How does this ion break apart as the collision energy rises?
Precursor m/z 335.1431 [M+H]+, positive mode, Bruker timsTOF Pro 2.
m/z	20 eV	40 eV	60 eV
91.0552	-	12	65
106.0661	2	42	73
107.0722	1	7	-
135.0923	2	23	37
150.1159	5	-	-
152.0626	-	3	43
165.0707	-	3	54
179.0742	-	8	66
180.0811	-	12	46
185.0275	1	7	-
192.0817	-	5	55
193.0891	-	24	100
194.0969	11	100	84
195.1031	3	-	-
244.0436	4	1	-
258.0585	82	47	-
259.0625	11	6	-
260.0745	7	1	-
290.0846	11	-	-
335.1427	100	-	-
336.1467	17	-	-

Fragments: 290.0846 C15H16NO3S+; 258.0585 C14H12NO2S+; 135.0923 C8H11N2+; 106.0661 C7H8N+; 91.0552 C7H7+
Formula: C17H22N2O3S
Smiles: C(OC)c1ccccc1S(=O)(=O)Nc1ccccc1CN(C)C
Name: N-{2-[(dimethylamino)methyl]phenyl}-2-(methoxymethyl)benzene-1-sulfonamide
